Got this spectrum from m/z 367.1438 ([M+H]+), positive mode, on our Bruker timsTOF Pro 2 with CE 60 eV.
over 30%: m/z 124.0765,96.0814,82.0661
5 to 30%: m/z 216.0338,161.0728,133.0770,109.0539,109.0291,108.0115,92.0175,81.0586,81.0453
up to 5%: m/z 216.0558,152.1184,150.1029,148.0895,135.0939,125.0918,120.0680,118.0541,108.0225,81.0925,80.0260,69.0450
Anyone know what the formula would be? C16H22N4O4S. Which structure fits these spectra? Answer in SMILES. Cc1oc(S(=O)(=O)N(C)C)cc1C(=O)N1CCCC(c2ccn[nH]2)C1.
